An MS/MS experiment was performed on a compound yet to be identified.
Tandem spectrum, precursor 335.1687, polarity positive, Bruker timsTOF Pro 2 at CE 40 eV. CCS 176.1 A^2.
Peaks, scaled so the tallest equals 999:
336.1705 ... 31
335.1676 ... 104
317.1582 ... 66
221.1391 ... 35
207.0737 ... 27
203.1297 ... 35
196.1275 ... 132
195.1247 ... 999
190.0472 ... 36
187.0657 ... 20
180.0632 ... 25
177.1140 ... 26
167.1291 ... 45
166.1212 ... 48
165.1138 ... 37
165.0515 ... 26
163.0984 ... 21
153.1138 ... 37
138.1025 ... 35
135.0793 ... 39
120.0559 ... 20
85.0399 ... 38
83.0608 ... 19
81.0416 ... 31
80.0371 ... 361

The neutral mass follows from [M+H]+ as 335.1687 - 1.0073 = 334.1614 Da.
formula_candidates=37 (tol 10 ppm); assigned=C17H20F2N4O; error=+2.7 ppm; rdbe=9
The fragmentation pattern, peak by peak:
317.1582 C17H19F2N4+, loss of water (H2O)
195.1247 C9H15N4O+, loss of C8H6F2
167.1291 C8H15N4+, loss of C9H6F2O
165.1138 C8H13N4+, loss of C9H8F2O
153.1138 C7H13N4+, loss of C10H8F2O
Fragment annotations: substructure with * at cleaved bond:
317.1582 *C1CC(c2cc(F)ccc2F)N(c2nnc(CC)c(CC)n2)C1
195.1247 *C(O)CN(*)c1nnc(CC)c(CC)n1
167.1291 *CN(*)c1nnc(CC)c(CC)n1
165.1138 *CN(*)c1nnc(CC)c(CC)n1
The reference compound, CCc1nnc(N2CC(O)CC2c2cc(F)ccc2F)nc1CC, has the formula C17H20F2N4O.
